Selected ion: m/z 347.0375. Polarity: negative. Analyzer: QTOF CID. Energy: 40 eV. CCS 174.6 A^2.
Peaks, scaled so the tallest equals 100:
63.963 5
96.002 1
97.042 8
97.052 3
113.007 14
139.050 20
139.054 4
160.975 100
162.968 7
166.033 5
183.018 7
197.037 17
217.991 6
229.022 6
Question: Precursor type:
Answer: [M+HCOO]-
Question: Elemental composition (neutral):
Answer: C11H14N2O4S2
Question: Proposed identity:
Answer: 4-(4-methanesulfonylthiophene-2-carbonyl)-3-methylpiperazin-2-one
Question: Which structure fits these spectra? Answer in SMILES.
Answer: CC1C(=O)NCCN1C(=O)c1cc(S(C)(=O)=O)cs1
